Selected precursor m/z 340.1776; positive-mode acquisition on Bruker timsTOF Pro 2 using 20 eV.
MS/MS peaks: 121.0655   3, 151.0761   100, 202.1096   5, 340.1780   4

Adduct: [M+H]+
Candidate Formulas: C18H21N5O2 (+2.4 ppm), C15H25ClF3N3 (+4.2 ppm), C16H20F3N5 (+9.6 ppm); 33 CHNOPSFCl formulas within 10 ppm
Formula: C18H21N5O2
Groups: methoxy; benzene ring; pyrazole; pyrimidine
Smiles: c1cc(OC)cc(OC)c1CN(c1ncnc2c1cnn2C)C1CC1
